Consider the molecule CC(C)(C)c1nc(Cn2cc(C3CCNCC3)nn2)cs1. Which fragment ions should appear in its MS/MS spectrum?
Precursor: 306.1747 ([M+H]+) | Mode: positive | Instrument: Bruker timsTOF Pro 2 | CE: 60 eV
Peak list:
strong (>30%): 98.0069 [C4H4NS+]
medium (5-30%): 70.9961 85.0117 112.0223 154.0698 [C8H12NS+]
weak (<5%): 95.0605
CCS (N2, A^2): 182.1
